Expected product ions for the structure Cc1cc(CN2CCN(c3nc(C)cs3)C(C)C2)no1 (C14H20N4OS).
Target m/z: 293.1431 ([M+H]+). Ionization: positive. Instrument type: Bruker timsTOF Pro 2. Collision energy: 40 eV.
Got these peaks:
94.066 | 147; 96.081 | 459; 114.025 | 96; 114.037 | 98; 115.033 | 264; 141.048 | 1000; 153.049 | 131; 155.064 | 501; 181.080 | 118; 195.083 | 80; 210.106 | 153
Ion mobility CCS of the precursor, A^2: 167.8
